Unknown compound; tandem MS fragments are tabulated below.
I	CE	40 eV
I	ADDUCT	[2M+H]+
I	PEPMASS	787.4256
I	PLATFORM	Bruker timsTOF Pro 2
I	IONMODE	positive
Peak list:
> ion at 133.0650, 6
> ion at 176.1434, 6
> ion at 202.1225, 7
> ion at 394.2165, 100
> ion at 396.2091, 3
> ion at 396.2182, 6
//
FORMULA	C20H31N3O3S
SMILES	Cc1ccc(C2CCN(C(=O)NCC3CCN(S(C)(=O)=O)CC3)C2)c(C)c1
